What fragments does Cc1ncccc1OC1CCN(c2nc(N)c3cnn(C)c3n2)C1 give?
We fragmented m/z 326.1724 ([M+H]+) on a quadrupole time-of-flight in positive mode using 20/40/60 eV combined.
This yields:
148.0610:91[C6H6N5+] 200.0956:44 217.1175:100[C10H13N6+]
